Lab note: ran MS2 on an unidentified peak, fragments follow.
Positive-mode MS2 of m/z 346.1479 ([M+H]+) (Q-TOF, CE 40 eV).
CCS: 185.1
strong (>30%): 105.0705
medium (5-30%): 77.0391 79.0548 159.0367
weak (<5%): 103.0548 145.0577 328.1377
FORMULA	C17H17F2N5O
NAME	1-(2,2-difluoroethyl)-N-{1-[(4-methylphenyl)methyl]-1H-pyrazol-5-yl}-1H-pyrazole-3-carboxamide
SMILES	Cc1ccc(Cn2nccc2NC(=O)c2ccn(CC(F)F)n2)cc1
